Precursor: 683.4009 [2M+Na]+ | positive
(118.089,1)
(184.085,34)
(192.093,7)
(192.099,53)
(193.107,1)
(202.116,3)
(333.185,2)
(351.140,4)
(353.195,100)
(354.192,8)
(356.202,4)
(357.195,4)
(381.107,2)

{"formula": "C18H26N4O2", "smiles": "CCn1c(NC(=O)CCCNC(=O)C(C)(C)C)nc2ccccc21", "instrument": "Bruker timsTOF Pro 2", "collision_energy": "60 eV", "ccs": "266.6"}
